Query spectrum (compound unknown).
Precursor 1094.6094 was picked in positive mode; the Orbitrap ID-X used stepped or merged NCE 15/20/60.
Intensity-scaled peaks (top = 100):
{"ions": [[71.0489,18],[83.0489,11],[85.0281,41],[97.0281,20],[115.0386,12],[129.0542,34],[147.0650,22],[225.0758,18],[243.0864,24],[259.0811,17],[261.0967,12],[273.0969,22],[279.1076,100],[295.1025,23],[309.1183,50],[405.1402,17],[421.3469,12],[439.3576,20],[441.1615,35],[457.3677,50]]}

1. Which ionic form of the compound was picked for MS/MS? [M+NH4]+
2. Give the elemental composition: C53H88O22
3. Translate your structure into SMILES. CC1OC(OC2C(OC3COC(OC4CCC5(C)C(CCC6(C)C5CCC57OCC8(CCC(C)(CO)CC85)C(O)CC67C)C4(C)C)C(OC4OC(CO)C(O)C(O)C4O)C3O)OC(CO)C(O)C2O)C(O)C(O)C1O
4. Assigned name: ardisicrenoside A
